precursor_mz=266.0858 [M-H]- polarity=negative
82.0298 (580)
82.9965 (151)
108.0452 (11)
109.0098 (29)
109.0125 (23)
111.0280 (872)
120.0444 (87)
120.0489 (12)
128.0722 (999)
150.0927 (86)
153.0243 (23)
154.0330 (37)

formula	C13H17NO3S
fragments	128.0722 C6H10NO2-; 120.0444 C7H6NO-; 111.0280 C6H7S-; 82.9965 C4H3S-; 82.0298 C4H4NO-
rdbe	6
name	3-methyl-1-[3-(thiophen-2-yl)propanoyl]pyrrolidine-3-carboxylic acid
smiles	CC1(C(=O)O)CCN(C(=O)CCc2cccs2)C1
instrument	Bruker timsTOF Pro 2
collision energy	40 eV
ccs	166.6
